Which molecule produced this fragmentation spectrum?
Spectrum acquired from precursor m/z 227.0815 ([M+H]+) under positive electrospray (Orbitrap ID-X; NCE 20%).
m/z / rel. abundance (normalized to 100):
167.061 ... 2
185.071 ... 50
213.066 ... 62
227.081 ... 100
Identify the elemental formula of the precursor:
C13H11N2O2+
Major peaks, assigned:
213.066 C12H9N2O2+, 185.071 C11H9N2O+
Going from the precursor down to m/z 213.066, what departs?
CH2
Formula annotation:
C13H10N2O2
Hydrogen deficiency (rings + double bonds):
10
Biosynthetic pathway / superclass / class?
Alkaloids / Tryptophan alkaloids
Assigned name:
Methyl 9H-pyrido(3,4-b)indole-1-carboxylate
SMILES:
COC(=O)c1nccc2c1[nH]c1ccccc12
